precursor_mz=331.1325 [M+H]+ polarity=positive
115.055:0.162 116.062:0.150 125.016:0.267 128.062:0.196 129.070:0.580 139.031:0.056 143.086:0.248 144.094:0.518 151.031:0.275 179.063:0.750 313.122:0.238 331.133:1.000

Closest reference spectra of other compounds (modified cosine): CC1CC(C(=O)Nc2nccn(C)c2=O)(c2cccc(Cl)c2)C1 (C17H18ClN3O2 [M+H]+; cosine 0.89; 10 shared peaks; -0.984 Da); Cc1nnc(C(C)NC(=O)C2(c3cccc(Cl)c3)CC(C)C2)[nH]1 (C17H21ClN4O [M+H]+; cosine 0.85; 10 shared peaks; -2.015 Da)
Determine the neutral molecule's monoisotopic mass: 330.1247
Possible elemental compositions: C17H19ClN4O (+1.5 ppm), C17H18F4O2 (+2.8 ppm), C14H19FN2O6 (+7.6 ppm), C14H23ClN4OS (-8.7 ppm); 64 CHNOPSFCl formulas within 10 ppm
Formula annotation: C17H19ClN4O
What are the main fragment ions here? 179.063 C11H12Cl+, 151.031 C9H8Cl+, 144.094 C11H12+, 129.070 C10H9+, 125.016 C7H6Cl+
Any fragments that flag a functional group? 125.016 = chlorobenzyl
Compound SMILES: CC1CC(C(=O)NCc2nccc(N)n2)(c2cccc(Cl)c2)C1
Instrument: Bruker timsTOF Pro 2
CE: stepped 20/40/60 eV
Collision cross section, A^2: 183.2
